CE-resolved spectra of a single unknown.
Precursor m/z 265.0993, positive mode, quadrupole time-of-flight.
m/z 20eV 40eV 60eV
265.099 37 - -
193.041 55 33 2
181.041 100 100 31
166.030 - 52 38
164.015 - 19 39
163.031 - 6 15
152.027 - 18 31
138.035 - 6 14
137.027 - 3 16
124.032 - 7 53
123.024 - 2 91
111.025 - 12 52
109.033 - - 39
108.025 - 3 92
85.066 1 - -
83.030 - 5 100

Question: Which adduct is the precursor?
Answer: [M+H]+
Question: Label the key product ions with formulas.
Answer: 193.041 C9H6FN2O2+, 181.041 C8H6FN2O2+, 164.015 C8H3FNO2+, 163.031 C8H4FN2O+
Question: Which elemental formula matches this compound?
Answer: C13H13FN2O3
Question: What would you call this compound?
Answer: 8-fluoro-5-hydroxy-2-(oxan-4-yl)-1,2-dihydrophthalazin-1-one
Question: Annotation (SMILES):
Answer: C1(n2ncc3c(O)ccc(F)c3c2=O)CCOCC1
